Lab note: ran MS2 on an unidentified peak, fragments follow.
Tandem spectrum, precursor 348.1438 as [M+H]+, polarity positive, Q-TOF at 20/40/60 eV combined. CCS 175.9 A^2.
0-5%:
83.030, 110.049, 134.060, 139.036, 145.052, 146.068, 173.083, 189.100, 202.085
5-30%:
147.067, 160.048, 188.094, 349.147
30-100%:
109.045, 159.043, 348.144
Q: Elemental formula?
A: C17H16F3N5
Q: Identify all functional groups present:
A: tertiary amine; aniline nitrogen; nitrile; benzene ring; piperazine; trifluoromethyl
Q: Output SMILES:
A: N#Cc1nccnc1N1CCN(C(c2ccccc2)C(F)(F)F)CC1
Q: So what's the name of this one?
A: 3-[4-(2,2,2-trifluoro-1-phenylethyl)piperazin-1-yl]pyrazine-2-carbonitrile
